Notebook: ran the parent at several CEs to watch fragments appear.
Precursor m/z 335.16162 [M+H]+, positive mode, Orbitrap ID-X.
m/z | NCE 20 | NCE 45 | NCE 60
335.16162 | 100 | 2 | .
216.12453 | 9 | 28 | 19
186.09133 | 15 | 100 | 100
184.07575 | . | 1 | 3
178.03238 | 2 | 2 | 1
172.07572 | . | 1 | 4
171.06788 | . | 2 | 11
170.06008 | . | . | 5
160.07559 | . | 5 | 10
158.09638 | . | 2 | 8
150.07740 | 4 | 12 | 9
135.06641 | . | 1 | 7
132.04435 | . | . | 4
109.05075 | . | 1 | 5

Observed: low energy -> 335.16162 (C18H19N6O+) base peak; high energy -> 186.09133 (C12H12NO+) base peak.
{"fragments": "216.12453 C11H14N5+, 186.09133 C12H12NO+, 171.06788 C11H9NO+, 150.07740 C6H8N5+", "formula": "C18H18N6O", "smiles": "Cc1nnc2c(N3CCCC(c4nc5ccccc5o4)C3)nccn12"}
